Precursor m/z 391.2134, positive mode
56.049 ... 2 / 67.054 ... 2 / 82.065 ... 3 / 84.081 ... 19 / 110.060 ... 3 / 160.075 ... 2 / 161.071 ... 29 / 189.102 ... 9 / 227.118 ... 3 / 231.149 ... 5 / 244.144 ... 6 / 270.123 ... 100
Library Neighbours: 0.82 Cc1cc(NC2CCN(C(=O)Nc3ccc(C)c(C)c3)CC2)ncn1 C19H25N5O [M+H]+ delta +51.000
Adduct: [M+H]+
Neutral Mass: 390.2056
Formula: C23H26N4O2
Smiles: Cc1cc(C)cc(NC(=O)N2CCC(n3cnc4ccc(C)cc4c3=O)CC2)c1
Name: N-(3,5-DIMETHYLPHENYL)-4-(6-METHYL-4-OXO-3,4-DIHYDROQUINAZOLIN-3-YL)PIPERIDINE-1-CARBOXAMIDE
Instrument: Orbitrap ID-X
Collision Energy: NCE 30%
